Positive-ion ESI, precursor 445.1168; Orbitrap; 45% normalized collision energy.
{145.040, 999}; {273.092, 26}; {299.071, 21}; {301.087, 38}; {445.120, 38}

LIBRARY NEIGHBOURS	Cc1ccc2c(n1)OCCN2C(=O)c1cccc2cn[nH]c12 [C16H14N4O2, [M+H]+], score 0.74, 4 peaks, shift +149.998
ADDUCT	[M+H]+
NEUTRAL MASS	444.1102
CANDIDATE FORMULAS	C19H22ClFN2O7 (-1.0 ppm), C23H17ClN6O2 (-1.4 ppm), C25H26Cl2OS (+3.1 ppm); 162 CHNOPSFCl formulas within 5 ppm
FORMULA	C23H17ClN6O2
SMILES	O=C(c1ccc2nc[nH]c2c1)N1CCc2c(nc3cc(-c4ccccc4Cl)[nH]n3c2=O)C1
